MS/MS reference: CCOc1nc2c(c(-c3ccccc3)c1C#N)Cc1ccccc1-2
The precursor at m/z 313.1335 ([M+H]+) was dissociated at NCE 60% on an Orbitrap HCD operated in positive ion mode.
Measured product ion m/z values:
285.102=100 "C19H13N2O+", 266.084=88 "C19H10N2+", 240.080=65 "C18H10N+", 267.091=56 "C19H11N2+", 284.094=36 "C19H12N2O+",
230.096=13 "C17H12N+", 140.048=9, 205.041=9, 257.108=7 "C18H13N2+", 142.077=7
